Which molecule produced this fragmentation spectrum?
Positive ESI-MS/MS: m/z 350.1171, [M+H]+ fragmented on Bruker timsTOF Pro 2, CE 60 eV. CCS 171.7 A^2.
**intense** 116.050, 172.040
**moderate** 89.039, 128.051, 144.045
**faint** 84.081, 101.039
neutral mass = 349.1096
formula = C16H19N3O4S
groups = amide; sulfonamide; benzene ring; pyridine; piperidine
smiles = CS(=O)(=O)NC1CCCN(C(=O)c2cc3ccccc3[nH]c2=O)C1
